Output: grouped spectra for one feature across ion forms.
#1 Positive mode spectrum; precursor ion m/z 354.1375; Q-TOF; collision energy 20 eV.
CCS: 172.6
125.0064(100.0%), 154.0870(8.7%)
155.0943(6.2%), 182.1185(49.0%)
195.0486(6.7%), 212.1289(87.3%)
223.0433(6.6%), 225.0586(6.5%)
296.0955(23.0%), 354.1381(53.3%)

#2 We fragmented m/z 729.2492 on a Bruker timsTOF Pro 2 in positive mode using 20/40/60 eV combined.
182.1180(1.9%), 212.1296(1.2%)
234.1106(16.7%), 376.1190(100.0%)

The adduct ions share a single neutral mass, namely 353.1302 from 354.1375 as [M+H]+, 353.1300 from 729.2492 as [2M+Na]+.
{"formula": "C17H23NO5S", "fragments": "from the [M+H]+ precursor, 296.0955 C14H18NO4S+, 212.1289 C11H18NO3+, 182.1185 C10H16NO2+, 154.0870 C8H12NO2+, 125.0064 C6H5OS+", "smiles": "CC1COCCN1C(=O)C1(S(=O)(=O)c2ccccc2)CCOCC1"}
